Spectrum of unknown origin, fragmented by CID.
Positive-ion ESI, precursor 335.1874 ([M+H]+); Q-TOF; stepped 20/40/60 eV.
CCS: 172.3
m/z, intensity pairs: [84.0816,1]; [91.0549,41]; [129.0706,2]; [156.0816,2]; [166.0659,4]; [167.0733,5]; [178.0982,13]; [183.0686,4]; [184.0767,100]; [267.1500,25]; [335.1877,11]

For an [M+H]+ ion, the uncharged species has mass 335.1874 - 1.0073 = 334.1801 Da.
Only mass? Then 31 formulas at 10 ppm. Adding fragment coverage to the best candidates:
C12H24ClFN8 +1.4 ppm, 93%
C8H25F2N8O2P -1.5 ppm, 94%
C20H22N4O +2.3 ppm, 99%
C10H20F2N10O +3.5 ppm, 98%
Equal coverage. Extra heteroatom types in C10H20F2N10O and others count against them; C20H22N4O stands (+2.3 ppm, RDBE 12).
Product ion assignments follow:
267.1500 C17H19N2O+, loss of C3H4N2
184.0767 C12H10NO+, loss of C8H13N3
183.0686 C10H7N4+, loss of C10H16O
178.0982 C9H12N3O+, loss of C11H11N
167.0733 C12H9N+, loss of C8H14N3O
166.0659 C12H8N+, loss of C8H15N3O
91.0549 C7H7+, loss of C13H16N4O; benzyl/tropylium
The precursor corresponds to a C20H22N4O species with structure O=C(c1cccn1Cc1ccccc1)N1CCCC1Cn1cccn1.
